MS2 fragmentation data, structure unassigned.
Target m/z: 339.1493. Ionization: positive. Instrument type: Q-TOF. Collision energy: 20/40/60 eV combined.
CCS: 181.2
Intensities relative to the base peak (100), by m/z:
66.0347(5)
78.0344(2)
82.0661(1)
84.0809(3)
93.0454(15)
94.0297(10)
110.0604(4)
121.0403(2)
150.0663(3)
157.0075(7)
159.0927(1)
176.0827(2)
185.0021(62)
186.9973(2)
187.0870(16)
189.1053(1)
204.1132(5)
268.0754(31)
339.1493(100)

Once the [M+H]+ adduct is accounted for, M = 339.1493 - 1.0073 = 338.1420 Da.
Mass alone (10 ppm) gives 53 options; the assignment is C15H22N4O3S, error +2.3 ppm, RDBE 7.
Which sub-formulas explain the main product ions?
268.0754 C11H14N3O3S+, loss of pyrrolidine (C4H9N)
204.1132 C11H14N3O+, loss of C4H9NO2S
187.0870 C11H11N2O+, loss of C4H12N2O2S
185.0021 C6H5N2O3S+, loss of C9H18N2
157.0075 C5H5N2O2S+, loss of C10H18N2O
110.0604 C6H8NO+, loss of C9H15N3O2S
93.0454 C5H5N2+, loss of C10H18N2O3S
66.0347 C4H4N+, loss of C11H19N3O3S
Output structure NS(=O)(=O)c1cc(C(=O)N2CCCC(N3CCCC3)C2)ccn1, formula C15H22N4O3S.
